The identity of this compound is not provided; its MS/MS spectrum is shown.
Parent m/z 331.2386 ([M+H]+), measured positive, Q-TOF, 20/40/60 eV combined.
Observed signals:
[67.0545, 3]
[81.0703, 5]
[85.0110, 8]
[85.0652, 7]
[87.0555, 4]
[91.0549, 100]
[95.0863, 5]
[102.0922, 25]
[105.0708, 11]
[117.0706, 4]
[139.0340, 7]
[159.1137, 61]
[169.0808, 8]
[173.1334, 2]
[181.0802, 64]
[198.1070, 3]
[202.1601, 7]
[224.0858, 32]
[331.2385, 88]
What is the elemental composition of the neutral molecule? C20H30N2O2
Structure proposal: O=C(CNC1CCCCC1Cc1ccccc1)NC1CCOCC1
